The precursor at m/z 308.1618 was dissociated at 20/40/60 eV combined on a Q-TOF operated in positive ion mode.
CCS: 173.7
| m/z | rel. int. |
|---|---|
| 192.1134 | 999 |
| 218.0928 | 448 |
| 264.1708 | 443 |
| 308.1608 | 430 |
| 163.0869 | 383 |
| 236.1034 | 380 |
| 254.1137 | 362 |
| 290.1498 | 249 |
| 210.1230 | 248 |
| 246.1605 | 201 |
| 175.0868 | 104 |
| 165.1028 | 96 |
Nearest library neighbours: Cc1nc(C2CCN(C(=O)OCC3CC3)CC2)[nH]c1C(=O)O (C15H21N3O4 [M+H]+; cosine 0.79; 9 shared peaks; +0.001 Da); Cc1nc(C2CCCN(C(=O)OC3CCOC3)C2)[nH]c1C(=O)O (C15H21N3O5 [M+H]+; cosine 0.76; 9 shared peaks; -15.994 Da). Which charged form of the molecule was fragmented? [M+H]+. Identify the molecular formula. C15H21N3O4. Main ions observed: 264.1708 C14H22N3O2+; 218.0928 C11H12N3O2+; 192.1134 C10H14N3O+. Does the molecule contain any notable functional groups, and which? carboxylic acid; carbamate; piperidine; imidazole. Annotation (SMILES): Cc1nc(C2CCCN(C(=O)OCC3CC3)C2)[nH]c1C(=O)O.
